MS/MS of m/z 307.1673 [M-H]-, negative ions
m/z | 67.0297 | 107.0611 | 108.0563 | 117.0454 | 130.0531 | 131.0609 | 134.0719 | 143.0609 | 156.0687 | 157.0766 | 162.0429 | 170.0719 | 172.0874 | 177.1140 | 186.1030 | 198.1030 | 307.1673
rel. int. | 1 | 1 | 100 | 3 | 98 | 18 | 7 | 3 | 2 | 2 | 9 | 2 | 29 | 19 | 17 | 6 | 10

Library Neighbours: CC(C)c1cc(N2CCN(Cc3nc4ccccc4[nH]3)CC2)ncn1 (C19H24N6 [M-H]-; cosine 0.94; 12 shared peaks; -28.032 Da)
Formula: C17H20N6
Fragments: 177.1140 C9H13N4-, 172.0874 C10H10N3-, 131.0609 C8H7N2-, 130.0531 C8H6N2-, 108.0563 C5H6N3-
Smiles: Cc1nccc(N2CCN(Cc3nc4ccccc4[nH]3)CC2)n1
Instrument: Orbitrap ID-X
Collision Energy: NCE 45
